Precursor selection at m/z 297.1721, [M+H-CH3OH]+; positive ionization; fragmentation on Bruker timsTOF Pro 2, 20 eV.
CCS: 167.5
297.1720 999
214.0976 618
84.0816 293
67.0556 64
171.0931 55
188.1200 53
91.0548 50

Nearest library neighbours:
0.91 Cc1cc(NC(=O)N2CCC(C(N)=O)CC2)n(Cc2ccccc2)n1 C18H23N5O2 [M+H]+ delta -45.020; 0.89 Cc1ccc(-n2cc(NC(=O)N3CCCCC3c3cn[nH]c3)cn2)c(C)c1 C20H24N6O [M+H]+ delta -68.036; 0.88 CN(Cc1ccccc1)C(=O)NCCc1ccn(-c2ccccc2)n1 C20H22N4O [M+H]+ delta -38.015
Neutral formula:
C18H24N4O2
Give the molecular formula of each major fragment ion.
214.0976 C12H12N3O+; 188.1200 C11H14N3+; 171.0931 C11H11N2+; 91.0548 C7H7+; 84.0816 C5H10N+; 67.0556 C5H7+
Can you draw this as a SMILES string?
COC1CCC(NC(=O)NCCc2ccc(-n3cccn3)cc2)C1
